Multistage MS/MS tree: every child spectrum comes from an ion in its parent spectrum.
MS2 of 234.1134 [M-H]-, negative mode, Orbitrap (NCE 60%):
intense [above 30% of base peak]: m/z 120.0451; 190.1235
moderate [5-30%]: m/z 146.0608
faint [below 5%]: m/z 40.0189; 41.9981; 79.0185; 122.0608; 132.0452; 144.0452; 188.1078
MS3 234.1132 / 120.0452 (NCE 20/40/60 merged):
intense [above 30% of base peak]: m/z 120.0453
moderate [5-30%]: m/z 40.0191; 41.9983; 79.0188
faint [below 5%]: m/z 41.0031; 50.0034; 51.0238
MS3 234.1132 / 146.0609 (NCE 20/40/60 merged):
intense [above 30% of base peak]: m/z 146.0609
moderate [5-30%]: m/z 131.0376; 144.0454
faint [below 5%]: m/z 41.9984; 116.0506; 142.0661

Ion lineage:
C13H16NO3-, minus C6H10O2 gives C7H6NO-
C13H16NO3-, minus C4H8O2 gives C9H8NO-
formula: C13H17NO3
smiles: CC(C)C1CCc2[nH]c(=O)c(C(=O)O)cc2C1
